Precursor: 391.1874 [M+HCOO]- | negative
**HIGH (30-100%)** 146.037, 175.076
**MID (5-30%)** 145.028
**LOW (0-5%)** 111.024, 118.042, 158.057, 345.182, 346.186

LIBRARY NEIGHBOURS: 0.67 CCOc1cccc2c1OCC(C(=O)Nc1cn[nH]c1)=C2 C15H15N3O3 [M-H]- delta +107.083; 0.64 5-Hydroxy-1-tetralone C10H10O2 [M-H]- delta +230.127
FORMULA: C19H26N2O4
FRAGMENTS: 175.076 C11H11O2-, 146.037 C9H6O2-, 145.028 C9H5O2-
SMILES: CCOc1ccc2c(c1)C=C(C(=O)NCC(C)N1CCOCC1)CO2
INSTRUMENT: Bruker timsTOF Pro 2
COLLISION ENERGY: 40 eV
CCS: 199.6
